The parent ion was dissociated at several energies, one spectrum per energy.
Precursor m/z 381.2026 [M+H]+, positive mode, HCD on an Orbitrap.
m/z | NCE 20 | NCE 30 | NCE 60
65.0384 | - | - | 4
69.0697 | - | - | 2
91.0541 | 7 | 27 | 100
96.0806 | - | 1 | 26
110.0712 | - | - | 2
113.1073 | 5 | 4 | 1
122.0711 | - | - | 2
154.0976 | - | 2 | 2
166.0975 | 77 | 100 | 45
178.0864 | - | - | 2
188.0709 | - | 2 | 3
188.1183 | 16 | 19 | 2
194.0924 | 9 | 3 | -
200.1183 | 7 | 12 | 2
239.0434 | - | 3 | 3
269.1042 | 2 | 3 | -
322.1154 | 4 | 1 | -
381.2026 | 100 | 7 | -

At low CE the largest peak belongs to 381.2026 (C20H25N6O2+); by high CE, 91.0541 (C7H7+) is largest.
{"fragments": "200.1183 C12H14N3+, 188.1183 C11H14N3+, 166.0975 C8H12N3O+, 91.0541 C7H7+", "formula": "C20H24N6O2", "smiles": "Cc1cc(NC(=O)Cn2nc3n(c2=O)CCCCC3)n(Cc2ccccc2)n1"}
